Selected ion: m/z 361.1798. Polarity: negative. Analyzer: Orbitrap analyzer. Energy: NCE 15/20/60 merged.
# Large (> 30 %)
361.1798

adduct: [M+Cl]-
formula: C19H26N4O
rdbe: 9
